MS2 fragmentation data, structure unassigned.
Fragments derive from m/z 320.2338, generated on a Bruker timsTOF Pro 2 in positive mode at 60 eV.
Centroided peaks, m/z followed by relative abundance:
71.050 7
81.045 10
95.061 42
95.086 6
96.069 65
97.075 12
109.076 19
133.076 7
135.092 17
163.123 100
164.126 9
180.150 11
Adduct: [M+H]+
Precursor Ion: C18H30N3O2+
Fragments: 180.150 C10H18N3+, 163.123 C10H15N2+, 135.092 C8H11N2+, 133.076 C8H9N2+, 109.076 C6H9N2+, 96.069 C5H8N2+, 95.061 C5H7N2+, 81.045 C4H5N2+
Formula: C18H29N3O2
Groups: amide, piperidine, imidazole
Smiles: CCC1OCCCC1C(=O)N1CCC(Cc2nccn2C)CC1
